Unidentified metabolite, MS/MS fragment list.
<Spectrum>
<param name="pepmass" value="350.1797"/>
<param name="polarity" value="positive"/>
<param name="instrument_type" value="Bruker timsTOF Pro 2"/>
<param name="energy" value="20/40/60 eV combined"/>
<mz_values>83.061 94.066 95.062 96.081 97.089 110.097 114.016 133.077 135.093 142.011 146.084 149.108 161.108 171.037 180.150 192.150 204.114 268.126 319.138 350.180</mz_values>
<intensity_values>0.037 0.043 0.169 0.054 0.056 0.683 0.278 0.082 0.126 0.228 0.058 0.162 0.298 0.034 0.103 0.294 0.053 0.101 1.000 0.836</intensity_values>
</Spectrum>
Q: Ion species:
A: [M+H]+
Q: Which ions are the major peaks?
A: 319.138 C16H17F2N4O+, 114.016 C5H2F2N+, 110.097 C7H12N+
Q: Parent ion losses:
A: CH5N (methylamine) to 319.138
Q: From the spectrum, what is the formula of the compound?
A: C17H21F2N5O
Q: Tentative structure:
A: CN1CCCC(CNC(=O)c2ncc(F)cc2F)C1c1ccnn1C
